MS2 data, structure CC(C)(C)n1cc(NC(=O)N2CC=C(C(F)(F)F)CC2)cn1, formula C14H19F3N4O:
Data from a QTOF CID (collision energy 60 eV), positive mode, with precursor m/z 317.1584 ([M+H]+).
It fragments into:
mz,intensity,formula
82.0406,14,
95.0295,4,C6H4F+
110.0353,100,C4H4N3O+
115.0356,11,C6H5F2+
CCS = 180.5
